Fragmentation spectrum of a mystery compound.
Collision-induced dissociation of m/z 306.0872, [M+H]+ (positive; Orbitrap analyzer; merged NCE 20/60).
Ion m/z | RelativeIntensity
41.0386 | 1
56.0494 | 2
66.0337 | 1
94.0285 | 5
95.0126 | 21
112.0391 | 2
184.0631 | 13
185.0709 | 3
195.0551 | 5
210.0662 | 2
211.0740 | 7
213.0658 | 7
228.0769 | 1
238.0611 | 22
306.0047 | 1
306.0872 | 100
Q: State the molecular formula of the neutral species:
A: C17H11N3O3
Q: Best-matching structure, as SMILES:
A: O=C(Nc1cccc(-c2nc3ncccc3o2)c1)c1ccco1
Q: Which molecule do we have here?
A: N-[3-([1,3]oxazolo[4,5-b]pyridin-2-yl)phenyl]furan-2-carboxamide
